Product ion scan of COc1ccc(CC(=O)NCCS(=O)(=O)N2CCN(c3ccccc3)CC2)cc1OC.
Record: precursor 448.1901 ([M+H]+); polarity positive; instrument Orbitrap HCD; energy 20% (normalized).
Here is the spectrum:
# 0-5%
270.127
# 5-30%
448.188,299.049,222.112,151.075
# 30-100%
286.074,163.123
